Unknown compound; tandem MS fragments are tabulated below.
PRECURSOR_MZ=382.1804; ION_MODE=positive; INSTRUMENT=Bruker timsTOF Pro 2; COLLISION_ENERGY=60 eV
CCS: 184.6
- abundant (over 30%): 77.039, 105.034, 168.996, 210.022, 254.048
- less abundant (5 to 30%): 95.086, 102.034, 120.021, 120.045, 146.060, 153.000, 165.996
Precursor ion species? [M+H]+. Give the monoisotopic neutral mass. 381.1722. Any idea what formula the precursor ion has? C18H28N3O4S+. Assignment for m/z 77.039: C6H5+. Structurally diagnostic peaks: 105.034 = benzoyl, 77.039 = phenyl. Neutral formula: C18H27N3O4S. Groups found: amide, primary amine, sulfonamide, benzene ring, piperidine, morpholine. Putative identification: 2-{1-[2-(morpholine-4-carbonyl)benzenesulfonyl]piperidin-2-yl}ethan-1-amine. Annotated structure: c1(S(=O)(=O)N2CCCCC2CCN)ccccc1C(=O)N1CCOCC1.
